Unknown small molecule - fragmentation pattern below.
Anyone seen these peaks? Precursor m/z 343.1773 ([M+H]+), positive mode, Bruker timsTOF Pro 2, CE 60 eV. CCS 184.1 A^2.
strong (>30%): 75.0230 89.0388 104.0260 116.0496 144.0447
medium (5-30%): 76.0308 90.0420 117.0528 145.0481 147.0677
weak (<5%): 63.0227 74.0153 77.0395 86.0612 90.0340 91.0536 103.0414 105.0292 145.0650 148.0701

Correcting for [M+H]+, the parent compound comes out at 343.1773 - 1.0073 = 342.1700 Da.
Candidate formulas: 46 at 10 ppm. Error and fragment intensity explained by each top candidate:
C18H22N4O3 +2.4 ppm, 100%
C12H23N8O2P +5.5 ppm, 100%
C11H19FN10O2 +6.9 ppm, 100%
Result: C18H22N4O3 (+2.4 ppm, RDBE 10). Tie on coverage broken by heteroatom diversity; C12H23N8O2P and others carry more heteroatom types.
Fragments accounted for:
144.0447 C9H6NO+, loss of C9H17N3O2
116.0496 C8H6N+, loss of C10H17N3O3
89.0388 C7H5+, loss of C11H18N4O3
76.0308 C6H4+, loss of C12H19N4O3
75.0230 C6H3+, loss of C12H20N4O3
Observed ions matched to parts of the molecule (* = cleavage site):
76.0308 *c1ccc(*)cc1
75.0230 *c1ccc(*)cc1
Note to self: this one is O=C(c1ccc(-n2ccnn2)cc1)N1CCOCC1C1CCCC1O, C18H22N4O3.
